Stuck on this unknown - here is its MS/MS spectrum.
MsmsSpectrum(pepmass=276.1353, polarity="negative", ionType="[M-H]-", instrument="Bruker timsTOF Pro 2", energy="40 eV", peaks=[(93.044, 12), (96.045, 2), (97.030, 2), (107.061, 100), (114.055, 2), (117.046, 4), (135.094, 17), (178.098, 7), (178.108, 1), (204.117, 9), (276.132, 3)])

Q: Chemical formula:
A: C14H19N3O3
Q: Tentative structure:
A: Cc1ncc(C(=O)NC2CC(C(=O)O)C2)c(C(C)C)n1
Q: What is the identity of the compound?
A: (1s,3s)-3-[2-methyl-4-(propan-2-yl)pyrimidine-5-amido]cyclobutane-1-carboxylic acid
